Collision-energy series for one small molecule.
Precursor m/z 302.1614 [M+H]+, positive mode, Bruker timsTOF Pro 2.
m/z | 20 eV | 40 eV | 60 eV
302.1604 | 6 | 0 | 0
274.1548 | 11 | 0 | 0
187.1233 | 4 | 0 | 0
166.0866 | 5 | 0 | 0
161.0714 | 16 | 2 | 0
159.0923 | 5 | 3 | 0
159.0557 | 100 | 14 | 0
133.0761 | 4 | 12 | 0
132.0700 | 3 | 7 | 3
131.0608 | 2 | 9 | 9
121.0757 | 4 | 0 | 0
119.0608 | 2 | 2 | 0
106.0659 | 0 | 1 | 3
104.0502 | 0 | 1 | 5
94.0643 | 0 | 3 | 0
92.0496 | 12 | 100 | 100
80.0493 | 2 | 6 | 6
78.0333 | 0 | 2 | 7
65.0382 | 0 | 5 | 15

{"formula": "C15H19N5O2", "smiles": "CC1CCOCCN1C(=O)c1cn(Cc2ccccn2)nn1"}
